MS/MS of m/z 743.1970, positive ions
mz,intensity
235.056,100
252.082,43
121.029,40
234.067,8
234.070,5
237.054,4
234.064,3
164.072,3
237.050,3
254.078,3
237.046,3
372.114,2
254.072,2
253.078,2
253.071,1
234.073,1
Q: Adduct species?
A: [2M+H]+
Q: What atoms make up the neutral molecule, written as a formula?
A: C18H17N3O4S
Q: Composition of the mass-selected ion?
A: C36H35N6O8S2+
Q: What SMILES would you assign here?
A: Cc1oc(-c2cccs2)nc1C(=O)NCCNC(=O)c1ccc(O)cc1
Q: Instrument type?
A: Bruker timsTOF Pro 2
Q: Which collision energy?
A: 60 eV
Q: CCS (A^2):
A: 259.4
